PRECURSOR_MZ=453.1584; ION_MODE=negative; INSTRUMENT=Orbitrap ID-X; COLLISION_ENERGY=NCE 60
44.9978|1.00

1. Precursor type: [M+HCOO]-
2. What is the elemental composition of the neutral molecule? C24H25ClN2O2
3. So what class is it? Benzenoids / Naphthalenes
4. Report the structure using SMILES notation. CC(C)(Cc1ccc2ccccc2c1)NCC(O)COc1cccc(Cl)c1C#N
